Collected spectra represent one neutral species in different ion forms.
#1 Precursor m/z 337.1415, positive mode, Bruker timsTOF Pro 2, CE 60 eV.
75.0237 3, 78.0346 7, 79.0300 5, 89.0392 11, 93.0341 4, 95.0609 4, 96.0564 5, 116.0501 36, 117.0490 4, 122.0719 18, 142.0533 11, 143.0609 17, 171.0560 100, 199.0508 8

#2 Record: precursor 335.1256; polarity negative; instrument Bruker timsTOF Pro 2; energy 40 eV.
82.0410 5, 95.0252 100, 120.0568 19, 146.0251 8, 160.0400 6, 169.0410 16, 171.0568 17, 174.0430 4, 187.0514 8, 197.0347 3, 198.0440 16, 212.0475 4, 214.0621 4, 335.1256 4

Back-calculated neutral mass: 336.1342 from 337.1415 as [M+H]+, 336.1329 from 335.1256 as [M-H]-.
Q: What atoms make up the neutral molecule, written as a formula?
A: C17H16N6O2
Q: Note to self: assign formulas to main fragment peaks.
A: from the [M+H]+ precursor, 171.0560 C10H7N2O+, 143.0609 C9H7N2+, 142.0533 C9H6N2+, 122.0719 C6H8N3+, 116.0501 C8H6N+
Q: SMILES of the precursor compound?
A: O=C(NC1CCc2ncnn2C1)c1cccc(Oc2cnccn2)c1
